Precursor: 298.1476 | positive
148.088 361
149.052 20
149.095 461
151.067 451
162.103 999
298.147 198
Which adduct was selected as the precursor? [M+H]+. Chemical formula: C16H16FN5. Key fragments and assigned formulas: 162.103 C9H12N3+, 151.067 C8H8FN2+, 149.095 C8H11N3+, 148.088 C8H10N3+. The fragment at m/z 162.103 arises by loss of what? C7H5FN2. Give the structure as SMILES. n1c(CN2CCc3cnc(C)nc3C2)[nH]c2cccc(F)c12. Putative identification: 4-fluoro-2-({2-methyl-5H,6H,7H,8H-pyrido[3,4-d]pyrimidin-7-yl}methyl)-1H-1,3-benzodiazole. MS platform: Bruker timsTOF Pro 2. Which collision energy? 20 eV.
